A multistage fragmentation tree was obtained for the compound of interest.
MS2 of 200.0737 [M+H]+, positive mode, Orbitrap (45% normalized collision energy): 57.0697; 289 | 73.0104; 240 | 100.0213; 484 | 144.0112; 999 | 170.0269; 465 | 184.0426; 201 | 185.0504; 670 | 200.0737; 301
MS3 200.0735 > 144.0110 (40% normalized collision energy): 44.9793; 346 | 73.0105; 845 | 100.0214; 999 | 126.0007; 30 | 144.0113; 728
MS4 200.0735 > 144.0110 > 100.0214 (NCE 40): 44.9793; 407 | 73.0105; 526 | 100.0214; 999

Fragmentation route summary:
C9H14NO2S+ -(C4H8)-> C5H6NO2S+ -(CO2)-> C4H6NS+
Q: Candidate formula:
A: C9H13NO2S
Q: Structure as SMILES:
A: Cc1nc(C(C)(C)C)sc1C(=O)O
